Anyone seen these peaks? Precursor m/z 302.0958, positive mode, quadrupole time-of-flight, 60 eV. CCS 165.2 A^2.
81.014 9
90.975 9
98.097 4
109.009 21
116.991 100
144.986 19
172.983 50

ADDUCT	[M+H]+
NEUTRAL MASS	301.0881
FORMULA	C14H17ClFNO3
SMILES	COC1CN(C(=O)c2cc(F)c(O)c(Cl)c2)CCC1C
